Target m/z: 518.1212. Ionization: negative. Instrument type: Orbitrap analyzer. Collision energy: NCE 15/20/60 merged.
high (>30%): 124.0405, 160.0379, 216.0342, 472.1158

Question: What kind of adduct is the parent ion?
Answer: [M+HCOO]-
Question: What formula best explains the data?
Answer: C20H22F3N3O5S
Question: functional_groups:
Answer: ester, amide, sulfonamide, benzene ring, pyrrolidine, trifluoromethyl
Question: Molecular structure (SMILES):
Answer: CCOC(=O)c1cc(S(=O)(=O)N2CCCC2C(=O)Nc2cccc(C(F)(F)F)c2)cn1C
Question: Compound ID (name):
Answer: ETHYL 1-METHYL-4-[(2-{[3-(TRIFLUOROMETHYL)PHENYL]CARBAMOYL}PYRROLIDIN-1-YL)SULFONYL]-1H-PYRROLE-2-CARBOXYLATE
